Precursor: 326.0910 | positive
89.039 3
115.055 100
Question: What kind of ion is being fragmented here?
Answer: [M+Na]+
Question: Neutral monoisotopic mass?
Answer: 303.1008
Question: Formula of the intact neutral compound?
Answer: C18H13N3O2
Question: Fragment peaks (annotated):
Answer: 115.055 C9H7+
Question: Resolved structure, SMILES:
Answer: c1cccc(C#CCOC(=O)c2cccc(-n3cccn3)n2)c1
Question: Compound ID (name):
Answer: 3-phenylprop-2-yn-1-yl 6-(1H-pyrazol-1-yl)pyridine-2-carboxylate
Question: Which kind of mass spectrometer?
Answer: Bruker timsTOF Pro 2
Question: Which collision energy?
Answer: 40 eV
Question: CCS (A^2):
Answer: 241.8
